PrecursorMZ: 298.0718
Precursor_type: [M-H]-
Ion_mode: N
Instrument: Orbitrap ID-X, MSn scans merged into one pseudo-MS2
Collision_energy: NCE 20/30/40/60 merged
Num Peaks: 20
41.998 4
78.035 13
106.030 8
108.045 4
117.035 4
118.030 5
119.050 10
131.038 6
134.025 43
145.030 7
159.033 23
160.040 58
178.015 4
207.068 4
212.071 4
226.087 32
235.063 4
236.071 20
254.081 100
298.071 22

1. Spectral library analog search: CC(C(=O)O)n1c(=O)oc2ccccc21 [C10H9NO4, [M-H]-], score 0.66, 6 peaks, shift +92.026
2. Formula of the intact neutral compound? C16H13NO5
3. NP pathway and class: Alkaloids / Anthranilic acid alkaloids / Anthranillic acid derivatives
4. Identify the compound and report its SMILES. O=C(C=Cc1ccc(O)cc1)Nc1ccc(O)cc1C(=O)O
5. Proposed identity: Avenanthramide A
6. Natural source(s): Avena sativa
